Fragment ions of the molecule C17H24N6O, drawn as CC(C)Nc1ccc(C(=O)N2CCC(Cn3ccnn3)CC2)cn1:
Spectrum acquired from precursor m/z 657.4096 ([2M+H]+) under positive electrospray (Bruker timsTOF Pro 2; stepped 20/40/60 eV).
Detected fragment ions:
Dominant:
163.0871 329.2083
Intermediate:
121.0401
Minor:
165.1008
CCS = 247.3
